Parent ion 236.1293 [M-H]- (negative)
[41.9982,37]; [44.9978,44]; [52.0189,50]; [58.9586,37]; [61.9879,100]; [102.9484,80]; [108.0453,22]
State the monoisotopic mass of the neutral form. 237.1365
What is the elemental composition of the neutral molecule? C13H19NO3
Which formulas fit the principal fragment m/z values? 108.0453 C6H6NO-; 52.0189 C3H2N-; 44.9978 CHO2-; 41.9982 CNO-
Connectivity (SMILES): O=C(O)C1(C(=O)N2CC3CCCCC3C2)CC1
Instrument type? Orbitrap ID-X
CE: NCE 60
